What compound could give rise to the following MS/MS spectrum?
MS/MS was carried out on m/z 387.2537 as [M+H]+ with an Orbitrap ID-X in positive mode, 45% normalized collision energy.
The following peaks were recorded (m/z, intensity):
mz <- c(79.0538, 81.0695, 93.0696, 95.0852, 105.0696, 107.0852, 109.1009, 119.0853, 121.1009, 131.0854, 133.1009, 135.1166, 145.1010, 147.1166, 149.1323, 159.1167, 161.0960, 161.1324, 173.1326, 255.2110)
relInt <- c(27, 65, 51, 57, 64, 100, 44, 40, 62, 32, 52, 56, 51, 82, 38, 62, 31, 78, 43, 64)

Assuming [M+H]+, subtracting the adduct gives 387.2537 - 1.0073 = 386.2464 Da for the neutral.
Of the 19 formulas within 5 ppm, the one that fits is C24H34O4 (+1.8 ppm, RDBE 8).
Product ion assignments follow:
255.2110 C19H27+, loss of C5H8O4
161.1324 C12H17+, loss of C12H18O4
159.1167 C12H15+, loss of C12H20O4
147.1166 C11H15+, loss of C13H20O4
107.0852 C8H11+, loss of C16H24O4
105.0696 C8H9+, loss of C16H26O4
81.0695 C6H9+, loss of C18H26O4
Biosynthetic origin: Terpenoids / Steroids
The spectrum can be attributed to bufalin, C24H34O4, OC1CCC2(C)C(CCC3C2CCC2(C)C(c4ccc(=O)oc4)CCC32O)C1.
Why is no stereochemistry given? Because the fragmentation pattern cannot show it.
